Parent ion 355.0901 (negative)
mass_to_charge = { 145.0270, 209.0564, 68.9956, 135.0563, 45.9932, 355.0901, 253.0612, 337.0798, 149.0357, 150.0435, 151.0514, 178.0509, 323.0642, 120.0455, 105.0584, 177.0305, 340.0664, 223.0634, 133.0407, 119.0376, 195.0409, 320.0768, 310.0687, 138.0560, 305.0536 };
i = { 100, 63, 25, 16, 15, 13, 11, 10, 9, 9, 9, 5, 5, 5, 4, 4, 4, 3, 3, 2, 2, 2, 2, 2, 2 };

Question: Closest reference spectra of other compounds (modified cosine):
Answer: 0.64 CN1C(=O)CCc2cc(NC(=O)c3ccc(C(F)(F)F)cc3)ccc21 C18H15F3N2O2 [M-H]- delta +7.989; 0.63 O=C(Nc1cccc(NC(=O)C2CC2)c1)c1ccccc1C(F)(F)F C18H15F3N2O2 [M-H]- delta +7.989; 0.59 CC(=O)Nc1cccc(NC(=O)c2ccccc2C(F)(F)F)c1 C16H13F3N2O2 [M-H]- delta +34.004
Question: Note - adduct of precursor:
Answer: [M-H]-
Question: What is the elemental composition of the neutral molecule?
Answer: C16H15F3N2O4
Question: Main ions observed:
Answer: 209.0564 C9H9N2O4-, 145.0270 C7H4F3-, 68.9956 CF3-
Question: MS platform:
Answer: Orbitrap ID-X, MSn scans merged into one pseudo-MS2
Question: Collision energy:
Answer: stepped or merged NCE 20/30/40/60
